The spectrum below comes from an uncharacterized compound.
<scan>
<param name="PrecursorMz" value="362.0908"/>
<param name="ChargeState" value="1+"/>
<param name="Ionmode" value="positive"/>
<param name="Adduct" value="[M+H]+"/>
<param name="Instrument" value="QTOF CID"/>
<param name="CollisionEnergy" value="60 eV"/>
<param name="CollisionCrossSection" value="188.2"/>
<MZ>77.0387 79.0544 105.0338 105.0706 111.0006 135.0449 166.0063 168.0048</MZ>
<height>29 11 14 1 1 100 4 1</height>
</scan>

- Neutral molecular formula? C17H16ClN3O4
- Can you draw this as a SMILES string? NC(=O)c1cc(Cl)ccc1NCC(=O)NCc1ccc2c(c1)OCO2
- Molecule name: 2-[({[(1,3-dioxaindan-5-yl)methyl]carbamoyl}methyl)amino]-5-chlorobenzamide
